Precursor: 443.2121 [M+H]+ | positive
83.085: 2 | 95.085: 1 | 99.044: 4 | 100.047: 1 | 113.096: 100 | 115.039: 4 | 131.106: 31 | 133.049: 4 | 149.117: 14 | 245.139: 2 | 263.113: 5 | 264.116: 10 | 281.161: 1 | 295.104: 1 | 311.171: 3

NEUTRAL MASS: 442.2050
FORMULA: C18H34O12
FRAGMENTS: 263.113 C11H19O7+; 149.117 C7H17O3+; 131.106 C7H15O2+; 113.096 C7H13O+; 99.044 C5H7O2+
SMILES: CC(C)C(O)(CO)CCOC1OC(COC2OCC(O)(CO)C2O)C(O)C(O)C1O
INSTRUMENT: Orbitrap ID-X
COLLISION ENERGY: 15% (normalized)
